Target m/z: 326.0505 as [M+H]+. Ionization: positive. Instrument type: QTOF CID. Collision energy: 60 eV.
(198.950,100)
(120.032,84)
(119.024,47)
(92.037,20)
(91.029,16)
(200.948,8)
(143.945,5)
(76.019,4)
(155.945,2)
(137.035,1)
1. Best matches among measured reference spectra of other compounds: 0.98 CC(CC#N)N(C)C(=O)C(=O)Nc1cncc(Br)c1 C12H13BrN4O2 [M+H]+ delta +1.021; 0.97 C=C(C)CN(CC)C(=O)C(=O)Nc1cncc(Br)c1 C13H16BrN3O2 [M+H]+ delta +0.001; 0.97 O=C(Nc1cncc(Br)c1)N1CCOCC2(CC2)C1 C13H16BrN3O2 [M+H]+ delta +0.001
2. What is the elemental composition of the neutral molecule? C13H16BrN3O2
3. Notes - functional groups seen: amide, pyridine, pyrrolidine, aryl bromide
4. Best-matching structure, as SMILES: CC1CCC(C)N1C(=O)C(=O)Nc1cncc(Br)c1
